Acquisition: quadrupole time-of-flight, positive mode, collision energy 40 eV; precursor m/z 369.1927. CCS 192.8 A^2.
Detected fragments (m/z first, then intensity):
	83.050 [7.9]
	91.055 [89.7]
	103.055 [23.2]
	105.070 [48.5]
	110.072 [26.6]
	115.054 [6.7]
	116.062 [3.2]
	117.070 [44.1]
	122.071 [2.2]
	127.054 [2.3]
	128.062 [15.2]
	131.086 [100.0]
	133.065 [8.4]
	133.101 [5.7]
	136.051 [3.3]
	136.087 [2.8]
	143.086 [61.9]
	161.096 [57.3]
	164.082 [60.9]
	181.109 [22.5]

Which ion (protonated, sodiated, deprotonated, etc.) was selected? [M+H]+
What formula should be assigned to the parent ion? C20H25N4O3+
Which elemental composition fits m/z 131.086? C10H11+
Neutral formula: C20H24N4O3
Sum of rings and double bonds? 11
Compound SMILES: Cn1cc(N2CCC(NC(=O)C3(c4ccccc4)CCOCC3)C2=O)cn1
